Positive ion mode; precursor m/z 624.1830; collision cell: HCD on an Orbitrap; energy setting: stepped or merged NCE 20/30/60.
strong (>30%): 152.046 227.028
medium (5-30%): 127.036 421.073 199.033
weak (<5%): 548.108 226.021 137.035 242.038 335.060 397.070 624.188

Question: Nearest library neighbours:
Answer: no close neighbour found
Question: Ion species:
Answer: [M+H]+
Question: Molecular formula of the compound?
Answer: C29H27F2N7O5S
Question: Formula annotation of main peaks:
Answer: 127.036 C7H5F2+
Question: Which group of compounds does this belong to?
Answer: Benzene and substituted derivatives / N-phenylureas
Question: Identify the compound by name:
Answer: Relugolix
Question: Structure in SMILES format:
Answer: CONC(=O)Nc1ccc(-c2sc3c(c2CN(C)C)c(=O)n(-c2ccc(OC)nn2)c(=O)n3Cc2c(F)cccc2F)cc1
